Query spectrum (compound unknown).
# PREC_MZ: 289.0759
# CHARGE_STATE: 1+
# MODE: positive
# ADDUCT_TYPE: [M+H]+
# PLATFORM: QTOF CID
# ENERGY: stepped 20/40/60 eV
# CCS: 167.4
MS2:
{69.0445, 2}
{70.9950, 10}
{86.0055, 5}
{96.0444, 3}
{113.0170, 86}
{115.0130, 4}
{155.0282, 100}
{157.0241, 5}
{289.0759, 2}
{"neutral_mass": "288.0681", "precursor_ion": "C13H13N4O2S+", "fragments": "155.0282 C6H7N2OS+; 113.0170 C4H5N2S+; 86.0055 C3H4NS+", "formula": "C13H12N4O2S", "rdbe": "10", "groups": "amide; nitrile; pyridine; thiazole", "smiles": "CC(=O)Nc1nc(Cn2ccc(C)c(C#N)c2=O)cs1"}
